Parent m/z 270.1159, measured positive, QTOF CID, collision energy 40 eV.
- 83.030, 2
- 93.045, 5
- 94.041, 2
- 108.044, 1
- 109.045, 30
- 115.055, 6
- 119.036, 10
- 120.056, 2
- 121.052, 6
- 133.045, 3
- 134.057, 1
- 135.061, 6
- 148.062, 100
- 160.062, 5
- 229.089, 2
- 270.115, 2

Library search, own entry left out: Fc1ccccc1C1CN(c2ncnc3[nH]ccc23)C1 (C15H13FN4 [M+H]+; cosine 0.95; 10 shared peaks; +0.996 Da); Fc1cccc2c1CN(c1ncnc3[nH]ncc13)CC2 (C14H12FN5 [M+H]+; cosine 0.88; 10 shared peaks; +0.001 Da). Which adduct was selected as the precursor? [M+H]+. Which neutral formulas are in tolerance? C13H19NO3S (+0.2 ppm), C11H21F2NS2 (+1.0 ppm), C13H17ClFN3 (-3.3 ppm), C14H12FN5 (+3.5 ppm), C9H18F2N3O2P (-6.9 ppm); 18 CHNOPSFCl formulas within 10 ppm. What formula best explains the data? C14H12FN5. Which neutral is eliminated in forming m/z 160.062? C7H7F. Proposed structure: Fc1ccccc1C1CN(c2ncnc3[nH]ncc23)C1. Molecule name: 3-(2-fluorophenyl)-1-{1H-pyrazolo[3,4-d]pyrimidin-4-yl}azetidine.
